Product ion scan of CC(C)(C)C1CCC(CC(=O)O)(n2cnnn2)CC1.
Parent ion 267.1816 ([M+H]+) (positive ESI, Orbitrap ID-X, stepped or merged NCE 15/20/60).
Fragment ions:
57.070 20 C4H9+
67.054 7 C5H7+
71.035 100 CH3N4+
81.069 48 C6H9+
95.085 25 C7H11+
137.132 40 C10H17+
141.091 22 C8H13O2+
151.148 5 C11H19+
161.132 5 C12H17+
179.143 42 C12H19O+
197.154 46 C12H21O2+
